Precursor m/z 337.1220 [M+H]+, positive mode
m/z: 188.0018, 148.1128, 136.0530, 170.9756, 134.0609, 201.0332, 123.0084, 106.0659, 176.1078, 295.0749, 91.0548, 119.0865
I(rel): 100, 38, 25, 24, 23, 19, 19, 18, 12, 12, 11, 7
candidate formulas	C14H14F2N6O2 (+0.3 ppm), C16H20N2O4S (+1.0 ppm), C13H18F6O3 (-3.8 ppm), C9H21FN2O10 (-9.8 ppm); 75 CHNOPSFCl formulas within 10 ppm
formula	C16H20N2O4S
fragments	188.0018 C6H6NO4S+; 170.9756 C6H3O4S+; 148.1128 C10H14N+
rdbe	8
smiles	Cc1oc(C(=O)N(C)c2cccc(C(C)C)c2)cc1S(N)(=O)=O
name	N,5-dimethyl-N-[3-(propan-2-yl)phenyl]-4-sulfamoylfuran-2-carboxamide
instrument	Bruker timsTOF Pro 2
collision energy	40 eV
ccs	178.3
